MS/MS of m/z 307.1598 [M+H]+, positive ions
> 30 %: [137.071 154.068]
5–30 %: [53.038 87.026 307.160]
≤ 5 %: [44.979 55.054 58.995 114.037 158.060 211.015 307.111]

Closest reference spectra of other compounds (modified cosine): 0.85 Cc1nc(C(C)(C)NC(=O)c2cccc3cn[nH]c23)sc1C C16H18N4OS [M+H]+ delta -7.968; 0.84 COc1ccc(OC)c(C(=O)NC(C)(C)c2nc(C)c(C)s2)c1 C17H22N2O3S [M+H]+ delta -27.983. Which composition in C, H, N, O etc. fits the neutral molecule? C15H22N4OS. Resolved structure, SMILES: Cc1nc(C(C)(C)NC(=O)c2c(C)nn(C)c2C)sc1C. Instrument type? Orbitrap ID-X. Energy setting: NCE 15/20/60 merged.
